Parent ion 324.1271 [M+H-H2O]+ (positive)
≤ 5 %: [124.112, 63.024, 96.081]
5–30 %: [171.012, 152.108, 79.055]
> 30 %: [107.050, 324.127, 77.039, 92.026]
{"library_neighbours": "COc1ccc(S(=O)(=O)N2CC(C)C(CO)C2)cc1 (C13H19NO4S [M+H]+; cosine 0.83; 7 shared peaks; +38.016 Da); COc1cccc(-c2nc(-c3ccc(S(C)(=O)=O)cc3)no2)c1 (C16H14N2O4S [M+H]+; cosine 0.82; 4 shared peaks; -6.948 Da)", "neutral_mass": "341.1297", "candidate_formulas": "C16H23NO5S (+2.0 ppm), C12H23NO10 (-5.3 ppm), C13H25Cl2N3O3 (+9.1 ppm); 53 CHNOPSFCl formulas within 10 ppm", "formula": "C16H23NO5S", "smiles": "COc1cccc(S(=O)(=O)N2CCCCC2CCCC(=O)O)c1", "instrument": "Bruker timsTOF Pro 2", "collision_energy": "20/40/60 eV combined", "ccs": "171.9"}
